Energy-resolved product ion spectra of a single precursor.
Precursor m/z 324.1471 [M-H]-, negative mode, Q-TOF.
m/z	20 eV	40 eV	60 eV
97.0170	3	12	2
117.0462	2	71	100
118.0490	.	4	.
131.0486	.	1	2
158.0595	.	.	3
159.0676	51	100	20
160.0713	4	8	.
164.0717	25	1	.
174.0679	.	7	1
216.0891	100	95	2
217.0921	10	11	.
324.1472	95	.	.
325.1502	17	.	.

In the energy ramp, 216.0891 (C10H10N5O-) starts as the base peak and 117.0462 (C7H5N2-) ends as it.
Question: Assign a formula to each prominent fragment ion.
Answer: 216.0891 C10H10N5O-, 164.0717 C9H10NO2-, 159.0676 C8H7N4-, 117.0462 C7H5N2-
Question: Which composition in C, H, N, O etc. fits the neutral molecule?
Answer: C17H19N5O2
Question: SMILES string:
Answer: O=C(CC1C=CCC1)NCC(=O)Nc1ccc(-n2cncn2)cc1
